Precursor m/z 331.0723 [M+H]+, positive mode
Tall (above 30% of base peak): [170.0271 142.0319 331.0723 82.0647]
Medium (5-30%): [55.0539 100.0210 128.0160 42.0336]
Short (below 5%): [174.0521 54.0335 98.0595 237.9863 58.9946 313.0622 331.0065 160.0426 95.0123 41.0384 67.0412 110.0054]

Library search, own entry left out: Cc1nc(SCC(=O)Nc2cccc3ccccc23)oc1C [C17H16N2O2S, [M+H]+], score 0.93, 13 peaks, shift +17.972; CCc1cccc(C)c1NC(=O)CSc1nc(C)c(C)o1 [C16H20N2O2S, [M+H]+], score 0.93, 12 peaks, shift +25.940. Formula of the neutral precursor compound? C14H13F3N2O2S. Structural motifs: amide, thioether, benzene ring, trifluoromethyl. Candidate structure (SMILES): n1c(SCC(=O)Nc2cccc(C(F)(F)F)c2)oc(C)c1C. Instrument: Orbitrap ID-X. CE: merged NCE 20/30/60.
